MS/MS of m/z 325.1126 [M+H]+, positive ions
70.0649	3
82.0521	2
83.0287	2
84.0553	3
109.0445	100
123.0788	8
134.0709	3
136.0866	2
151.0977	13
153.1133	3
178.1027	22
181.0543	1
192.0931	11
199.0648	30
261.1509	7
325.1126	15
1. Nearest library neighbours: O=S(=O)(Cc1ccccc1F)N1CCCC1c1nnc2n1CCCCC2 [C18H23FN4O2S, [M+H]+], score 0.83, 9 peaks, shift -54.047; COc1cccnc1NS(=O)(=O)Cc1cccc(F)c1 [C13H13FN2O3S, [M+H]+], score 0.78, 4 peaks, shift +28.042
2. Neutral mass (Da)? 324.1056
3. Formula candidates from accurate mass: C14H17FN4O2S (-0.9 ppm), C15H21N2O2PS (-2.5 ppm), C8H20Cl2F2N6O (+2.9 ppm); 30 CHNOPSFCl formulas within 5 ppm
4. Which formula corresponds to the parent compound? C14H17FN4O2S
5. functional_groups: sulfonamide, benzene ring, pyrrolidine, aryl fluoride
6. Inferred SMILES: Cc1nc(C2CCCN2S(=O)(=O)Cc2cccc(F)c2)n[nH]1
7. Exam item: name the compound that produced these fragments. 3-{1-[(3-FLUOROPHENYL)METHANESULFONYL]PYRROLIDIN-2-YL}-5-METHYL-4H-1,2,4-TRIAZOLE
8. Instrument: Orbitrap ID-X
9. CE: stepped or merged NCE 20/30/60
